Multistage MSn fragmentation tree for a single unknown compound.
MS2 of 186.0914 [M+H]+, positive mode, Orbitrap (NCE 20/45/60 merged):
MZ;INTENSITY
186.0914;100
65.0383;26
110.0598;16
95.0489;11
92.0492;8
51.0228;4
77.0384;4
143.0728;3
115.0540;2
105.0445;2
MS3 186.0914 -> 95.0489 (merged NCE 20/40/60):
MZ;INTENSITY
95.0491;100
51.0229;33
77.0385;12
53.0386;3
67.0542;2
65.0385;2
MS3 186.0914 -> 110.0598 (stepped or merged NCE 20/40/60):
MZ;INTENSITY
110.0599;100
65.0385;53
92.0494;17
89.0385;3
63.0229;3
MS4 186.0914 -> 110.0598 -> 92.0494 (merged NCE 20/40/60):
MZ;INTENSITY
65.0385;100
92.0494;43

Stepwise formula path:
C12H12NO+ -(C6H4)-> C6H8NO+ -(H2O)-> C6H6N+
formula	C12H11NO
name	Pirfenidone
smiles	Cc1ccc(=O)n(-c2ccccc2)c1
